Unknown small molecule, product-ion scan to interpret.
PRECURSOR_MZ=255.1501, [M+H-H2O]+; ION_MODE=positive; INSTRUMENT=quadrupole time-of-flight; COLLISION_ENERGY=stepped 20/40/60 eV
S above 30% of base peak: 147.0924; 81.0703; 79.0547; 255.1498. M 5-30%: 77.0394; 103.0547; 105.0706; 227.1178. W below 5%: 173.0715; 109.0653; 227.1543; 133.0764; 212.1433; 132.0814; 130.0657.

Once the [M+H-H2O]+ adduct is accounted for, M = 255.1501 + 17.0033 = 272.1534 Da.
Mass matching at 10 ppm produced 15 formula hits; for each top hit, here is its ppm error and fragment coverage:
C13H21FN2O3 -0.9 ppm, 94%
C7H22FN6O2P +2.9 ppm, 74%
C16H20N2O2 +3.3 ppm, 97%
C9H17FN8O +9.0 ppm, 96%
C13H24N2O2S -9.0 ppm, 94%
Coverage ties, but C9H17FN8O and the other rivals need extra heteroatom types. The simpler C16H20N2O2 is right (+3.3 ppm; RDBE 8).
Diagnostic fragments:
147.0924 C9H11N2+, loss of C7H8O
103.0547 C8H7+, loss of C8H12N2O
81.0703 C6H9+, loss of C10H10N2O
79.0547 C6H7+, loss of C10H12N2O
77.0394 C6H5+, loss of C10H14N2O; phenyl
Product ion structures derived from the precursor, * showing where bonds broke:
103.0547 *c1ccc(CC)cc1
81.0703 *CC1(*)CCCC1
77.0394 *c1ccc(*)cc1
Answer: C16H20N2O2, CCc1ccc(-c2noc(CC3(O)CCCC3)n2)cc1
